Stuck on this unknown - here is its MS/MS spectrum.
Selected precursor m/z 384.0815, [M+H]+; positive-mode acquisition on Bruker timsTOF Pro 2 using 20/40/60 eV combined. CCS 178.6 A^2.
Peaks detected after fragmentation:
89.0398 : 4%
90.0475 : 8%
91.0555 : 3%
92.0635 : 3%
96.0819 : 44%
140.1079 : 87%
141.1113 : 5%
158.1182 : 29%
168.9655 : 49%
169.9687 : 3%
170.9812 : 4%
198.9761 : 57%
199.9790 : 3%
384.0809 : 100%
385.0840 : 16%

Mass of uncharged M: 383.0732. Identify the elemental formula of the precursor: C17H23BrNO4+. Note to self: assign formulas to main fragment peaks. 198.9761 C8H8BrO+, 168.9655 C7H6Br+, 158.1182 C8H16NO2+, 140.1079 C8H14NO+, 96.0819 C6H10N+. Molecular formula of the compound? C17H22BrNO4. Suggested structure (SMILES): COc1ccc(Br)cc1CC(=O)N1CCCC(CCC(=O)O)C1.
